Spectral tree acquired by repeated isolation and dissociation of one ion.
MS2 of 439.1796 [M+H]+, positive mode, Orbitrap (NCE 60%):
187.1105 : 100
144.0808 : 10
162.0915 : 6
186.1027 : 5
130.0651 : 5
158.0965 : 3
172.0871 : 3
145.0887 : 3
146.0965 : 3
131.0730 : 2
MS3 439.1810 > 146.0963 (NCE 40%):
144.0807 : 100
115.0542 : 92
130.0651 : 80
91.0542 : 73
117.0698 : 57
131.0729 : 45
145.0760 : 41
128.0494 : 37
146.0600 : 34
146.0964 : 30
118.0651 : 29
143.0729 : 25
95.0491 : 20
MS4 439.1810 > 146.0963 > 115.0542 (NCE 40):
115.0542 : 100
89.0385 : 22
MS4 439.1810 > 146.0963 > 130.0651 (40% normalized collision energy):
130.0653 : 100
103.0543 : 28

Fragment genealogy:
C23H27N4O3S+ -(C13H15N3O3S)-> C10H12N+ -(CH5N)-> C9H7+
C23H27N4O3S+ -(C13H15N3O3S)-> C10H12N+ -(CH4)-> C9H8N+
1. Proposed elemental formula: C23H26N4O3S
2. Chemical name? 3-acetyl-N-[3-(3,5-dimethylphenyl)-1H-pyrazol-5-yl]-2,3,4,5-tetrahydro-1H-3-benzazepine-7-sulfonamide
3. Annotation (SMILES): CC(=O)N1CCc2ccc(S(=O)(=O)Nc3cc(-c4cc(C)cc(C)c4)[nH]n3)cc2CC1
